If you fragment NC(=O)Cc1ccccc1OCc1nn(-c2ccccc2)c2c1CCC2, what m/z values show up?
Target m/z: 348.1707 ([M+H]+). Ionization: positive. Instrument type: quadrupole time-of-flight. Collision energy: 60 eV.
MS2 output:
**over 30%** 77.0400 [C6H5+]; 117.0585 [C8H7N+]; 130.0664; 156.0811; 197.1080 [C13H13N2+]
**5 to 30%** 104.0506 [C7H6N+]; 115.0549; 128.0504; 129.0703; 142.0658; 154.0658 [C11H8N+]; 155.0665; 167.0733 [C12H9N+]; 168.0781; 170.0971; 181.0776 [C12H9N2+]; 182.0847 [C12H10N2+]; 195.0923 [C13H11N2+]; 196.0996 [C13H12N2+]
